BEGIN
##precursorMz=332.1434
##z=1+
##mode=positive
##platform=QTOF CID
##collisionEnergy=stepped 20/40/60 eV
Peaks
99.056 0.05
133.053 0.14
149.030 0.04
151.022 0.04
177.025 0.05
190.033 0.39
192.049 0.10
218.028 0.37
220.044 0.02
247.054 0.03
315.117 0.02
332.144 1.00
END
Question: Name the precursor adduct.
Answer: [M+H]+
Question: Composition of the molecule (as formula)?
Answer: C17H21N3O2S
Question: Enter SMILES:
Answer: n1cc(C(=O)N2CCC(N)CC2C)sc1-c1ccc(OC)cc1
